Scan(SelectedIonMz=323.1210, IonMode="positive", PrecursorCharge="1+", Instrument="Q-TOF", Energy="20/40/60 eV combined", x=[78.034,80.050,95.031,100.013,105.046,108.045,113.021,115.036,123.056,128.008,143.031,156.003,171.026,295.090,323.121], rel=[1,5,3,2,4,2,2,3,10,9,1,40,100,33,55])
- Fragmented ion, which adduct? [M+H]+
- Formula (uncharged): C16H16F2N2O3
- Write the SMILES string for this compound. CCOc1cc(CNC(=O)c2c(F)ccc(F)c2OC)ccn1
